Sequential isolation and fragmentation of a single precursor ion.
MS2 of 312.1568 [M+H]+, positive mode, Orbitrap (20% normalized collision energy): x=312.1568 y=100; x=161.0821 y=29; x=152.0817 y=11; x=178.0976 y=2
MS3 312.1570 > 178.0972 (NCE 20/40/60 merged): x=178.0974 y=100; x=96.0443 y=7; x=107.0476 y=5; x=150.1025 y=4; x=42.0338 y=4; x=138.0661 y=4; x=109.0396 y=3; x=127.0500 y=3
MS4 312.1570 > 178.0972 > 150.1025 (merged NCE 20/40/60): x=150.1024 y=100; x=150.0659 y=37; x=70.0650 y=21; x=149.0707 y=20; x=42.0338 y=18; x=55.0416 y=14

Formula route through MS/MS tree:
C15H18N7O+ -(C6H6N4)-> C9H12N3O+ -(CO)-> C8H12N3+
{"formula": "C15H17N7O", "smiles": "n1c(OC)ccnc1N1CCN(c2ncnc3[nH]ccc23)CC1"}
